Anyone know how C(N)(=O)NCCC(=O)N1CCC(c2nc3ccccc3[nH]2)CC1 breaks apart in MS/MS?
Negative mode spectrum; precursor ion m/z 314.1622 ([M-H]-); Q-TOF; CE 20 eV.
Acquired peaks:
strong (>30%): 254.1302 [C15H16N3O-] 314.1623 [C16H20N5O2-] 200.1191 [C12H14N3-]
medium (5-30%): 271.1566 [C15H19N4O-] 297.1361 [C16H17N4O2-]
